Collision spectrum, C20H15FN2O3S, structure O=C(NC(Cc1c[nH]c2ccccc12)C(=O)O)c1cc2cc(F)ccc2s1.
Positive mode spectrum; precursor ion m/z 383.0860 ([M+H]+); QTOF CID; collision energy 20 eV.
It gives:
```
130.0656 0.262 <C9H8N+>
159.0921 0.371 <C10H11N2+>
178.9966 0.640 <C9H4FOS+>
185.0715 0.024
188.0711 0.254 <C11H10NO2+>
220.0234 0.091 <C11H7FNOS+>
294.0754 0.049
320.0554 0.065 <C19H11FNOS+>
337.0814 1.000 <C19H14FN2OS+>
365.0764 0.053 <C20H14FN2O2S+>
383.0874 0.074 <C20H16FN2O3S+>
```
CCS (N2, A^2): 183.7
